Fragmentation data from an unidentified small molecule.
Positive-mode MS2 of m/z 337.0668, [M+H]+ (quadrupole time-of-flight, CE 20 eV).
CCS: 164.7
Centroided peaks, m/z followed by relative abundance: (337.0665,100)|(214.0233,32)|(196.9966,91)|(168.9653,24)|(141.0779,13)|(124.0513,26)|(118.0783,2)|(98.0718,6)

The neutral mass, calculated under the [M+H]+ assumption, is 337.0668 - 1.0073 = 336.0595 Da.
Allowing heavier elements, C14H17BrN4O fits at +2.8 ppm (RDBE 8).
Which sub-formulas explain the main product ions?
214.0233 C9H13BrN+, loss of C5H5N3O
196.9966 C9H10Br+, loss of C5H8N4O
168.9653 C7H6Br+, loss of C7H12N4O
141.0779 C5H9N4O+, loss of C9H9Br
124.0513 C5H6N3O+, loss of C9H12BrN
98.0718 C4H8N3+, loss of C10H10BrNO
Annotation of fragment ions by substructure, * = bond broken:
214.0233 *NCC(C)c1ccc(Br)cc1
196.9966 *CC(C)c1ccc(Br)cc1
168.9653 *C(*)c1ccc(Br)cc1
141.0779 *NC(=O)Nc1ccn(C)n1
The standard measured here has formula C14H17BrN4O and structure CC(CNC(=O)Nc1ccn(C)n1)c1ccc(Br)cc1.
